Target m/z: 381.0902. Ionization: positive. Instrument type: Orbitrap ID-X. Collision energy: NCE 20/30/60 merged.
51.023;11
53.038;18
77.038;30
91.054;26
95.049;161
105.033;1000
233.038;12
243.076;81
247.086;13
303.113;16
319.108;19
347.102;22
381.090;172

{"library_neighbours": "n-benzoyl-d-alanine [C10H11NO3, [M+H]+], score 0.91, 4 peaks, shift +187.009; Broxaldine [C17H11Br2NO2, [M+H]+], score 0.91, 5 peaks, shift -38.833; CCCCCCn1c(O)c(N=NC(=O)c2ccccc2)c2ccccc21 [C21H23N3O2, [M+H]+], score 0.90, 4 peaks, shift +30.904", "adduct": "[M+H]+", "neutral_mass": "380.0831", "candidate_formulas": "C20H16N2O4S (-0.4 ppm), C16H19ClF2O6 (-2.4 ppm), C21H12N6S (-3.9 ppm), C15H11F3N6O3 (-4.1 ppm), C22H18Cl2N2 (-4.7 ppm); 91 CHNOPSFCl formulas within 5 ppm", "formula": "C20H16N2O4S", "diagnostic_ions": "105.033 = benzoyl; 77.038 = phenyl", "smiles": "O=C(CSc1nccn(-c2ccc3c(c2)OCCO3)c1=O)c1ccccc1"}
